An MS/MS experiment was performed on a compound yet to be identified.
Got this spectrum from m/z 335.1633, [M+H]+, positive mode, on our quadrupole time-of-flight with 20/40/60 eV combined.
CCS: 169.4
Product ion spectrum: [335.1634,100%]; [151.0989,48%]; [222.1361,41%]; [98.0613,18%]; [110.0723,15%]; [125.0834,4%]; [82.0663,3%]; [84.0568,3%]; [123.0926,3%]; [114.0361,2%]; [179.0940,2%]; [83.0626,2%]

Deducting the [M+H]+ adduct from the precursor gives 335.1633 - 1.0073 = 334.1560 Da.
Accurate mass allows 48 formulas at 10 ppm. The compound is C15H19FN6O2 (+2.0 ppm, 9 rings plus double bonds).
Fragments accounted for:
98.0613 C5H8NO+, loss of C10H12FN5O
82.0663 C5H8N+, loss of C10H12FN5O2
We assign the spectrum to N-{2-[(3-fluoropyridin-2-yl)oxy]ethyl}-3,7-dimethyl-5H,6H,7H,8H-[1,2,4]triazolo[4,3-a]pyrazine-6-carboxamide, formula C15H19FN6O2, SMILES Cc1nnc2n1CC(C(=O)NCCOc1ncccc1F)N(C)C2.
